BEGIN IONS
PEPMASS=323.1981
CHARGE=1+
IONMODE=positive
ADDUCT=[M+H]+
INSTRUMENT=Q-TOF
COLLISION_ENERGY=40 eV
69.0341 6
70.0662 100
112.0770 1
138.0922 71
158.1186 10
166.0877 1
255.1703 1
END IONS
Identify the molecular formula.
C17H26N2O4
Proposed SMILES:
CCOC(=O)C1CCC(NC(=O)C2CCCN2C(=O)C2CC2)C1
What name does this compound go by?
ethyl (1R,3S)-3-(1-cyclopropanecarbonylpyrrolidine-2-amido)cyclopentane-1-carboxylate
